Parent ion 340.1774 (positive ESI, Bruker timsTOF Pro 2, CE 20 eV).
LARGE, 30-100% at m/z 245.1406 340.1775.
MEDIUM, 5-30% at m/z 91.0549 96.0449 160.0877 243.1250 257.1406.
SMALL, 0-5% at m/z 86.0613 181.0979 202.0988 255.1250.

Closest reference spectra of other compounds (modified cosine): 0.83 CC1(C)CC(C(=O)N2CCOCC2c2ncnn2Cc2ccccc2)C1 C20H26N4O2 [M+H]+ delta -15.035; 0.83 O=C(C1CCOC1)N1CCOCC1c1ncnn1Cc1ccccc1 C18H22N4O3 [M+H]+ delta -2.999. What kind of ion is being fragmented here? [M+H]+. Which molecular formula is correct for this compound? C18H21N5O2. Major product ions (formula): 245.1406 C13H17N4O+, 243.1250 C13H15N4O+, 160.0877 C9H10N3+. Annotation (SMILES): Cc1oncc1CN1CCOCC1c1ncn(Cc2ccccc2)n1.
